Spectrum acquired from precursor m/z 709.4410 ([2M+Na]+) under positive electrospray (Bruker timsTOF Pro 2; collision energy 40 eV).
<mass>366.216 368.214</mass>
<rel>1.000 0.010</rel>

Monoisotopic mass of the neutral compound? 343.2260. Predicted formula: C20H29N3O2.
